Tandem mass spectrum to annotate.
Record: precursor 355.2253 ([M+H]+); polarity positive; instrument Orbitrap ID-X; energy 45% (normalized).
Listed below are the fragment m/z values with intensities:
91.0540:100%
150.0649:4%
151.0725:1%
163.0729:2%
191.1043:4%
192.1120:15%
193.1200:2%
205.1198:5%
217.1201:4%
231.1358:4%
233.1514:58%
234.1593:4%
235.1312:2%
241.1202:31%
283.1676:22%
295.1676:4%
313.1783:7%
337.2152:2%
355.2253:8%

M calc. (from [M+H]+): 355.2253 - 1.0073 = 354.2180 Da
Against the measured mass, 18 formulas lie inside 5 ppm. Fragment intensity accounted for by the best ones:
C16H27FN6O2 +0.2 ppm, 86%
C17H31N4O2P -1.2 ppm, 87%
C21H29F3O +2.7 ppm, 100%
C19H26N6O +3.4 ppm, 99%
Both C19H26N6O and C21H29F3O annotate the same product ions, yet the formula is C19H26N6O (+3.4 ppm, RDBE 10).
With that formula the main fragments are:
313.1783 C16H21N6O+, loss of propene (C3H6)
295.1676 C16H19N6+, loss of C3H8O
283.1676 C15H19N6+, loss of C4H8O
241.1202 C12H13N6+, loss of C7H14O
233.1514 C11H17N6+, loss of C8H10O
217.1201 C10H13N6+, loss of C9H14O
205.1198 C9H13N6+, loss of C10H14O
191.1043 C8H11N6+, loss of C11H16O
91.0540 C7H7+, loss of C12H20N6O; benzyl/tropylium
Suggested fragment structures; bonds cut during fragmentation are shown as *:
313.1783 *n1cnc2c(NCc3ccccc3)nc(NC(CC)CO)nc21
283.1676 *Nc1nc(NCc2ccccc2)c2ncn(C(C)C)c2n1
241.1202 *Nc1nc(NCc2ccccc2)c2ncn(*)c2n1
233.1514 *Nc1nc(NC(*)CC)nc2c1ncn2C(C)C
Name: roscovitine; Formula: C19H26N6O; SMILES: CCC(CO)Nc1nc(NCc2ccccc2)c2ncn(C(C)C)c2n1
Why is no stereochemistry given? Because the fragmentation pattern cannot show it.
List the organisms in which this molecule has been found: Ophioparma ventosa
